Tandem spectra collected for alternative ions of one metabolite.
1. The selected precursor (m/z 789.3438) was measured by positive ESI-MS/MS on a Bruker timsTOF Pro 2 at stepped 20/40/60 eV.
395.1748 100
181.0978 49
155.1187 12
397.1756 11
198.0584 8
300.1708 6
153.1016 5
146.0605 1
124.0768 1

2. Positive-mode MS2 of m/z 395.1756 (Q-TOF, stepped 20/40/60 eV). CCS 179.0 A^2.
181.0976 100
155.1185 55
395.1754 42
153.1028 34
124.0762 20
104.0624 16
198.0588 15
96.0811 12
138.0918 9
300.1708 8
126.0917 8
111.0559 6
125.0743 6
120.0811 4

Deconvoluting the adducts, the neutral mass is 394.1683 from 789.3438 as [2M+H]+, 394.1683 from 395.1756 as [M+H]+.
{"formula": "C18H26N4O4S", "fragments": "from the [M+H]+ precursor, 181.0976 C9H13N2O2+; 155.1185 C8H15N2O+; 153.1028 C8H13N2O+; 124.0762 C7H10NO+; 104.0624 C8H8+", "smiles": "CNS(=O)(=O)Cc1ccc(CNC(=O)N2CCCC3C(=O)N(C)CC32)cc1"}
